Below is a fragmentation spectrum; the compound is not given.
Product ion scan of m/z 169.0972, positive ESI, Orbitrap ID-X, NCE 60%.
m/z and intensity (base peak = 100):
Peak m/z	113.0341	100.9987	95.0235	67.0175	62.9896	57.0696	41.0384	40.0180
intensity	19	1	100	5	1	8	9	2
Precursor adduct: [M+H]+
State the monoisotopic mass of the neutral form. 168.0899
Precursor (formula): C8H13N2O2+
Interpreted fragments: 113.0341 C4H5N2O2+; 95.0235 C4H3N2O+; 57.0696 C4H9+; 41.0384 C3H5+
Interpret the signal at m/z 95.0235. C4H3N2O+
Which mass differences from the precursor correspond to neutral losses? C4H8 (butene) to 113.0341
Diagnostic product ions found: 57.0696 = butyl cation
Give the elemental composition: C8H12N2O2
What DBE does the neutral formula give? 4
Detected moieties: carboxylic acid, pyrazole
Record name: 1-ISOBUTYL-1H-PYRAZOLE-5-CARBOXYLIC ACID
Output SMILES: CC(C)Cn1nccc1C(=O)O
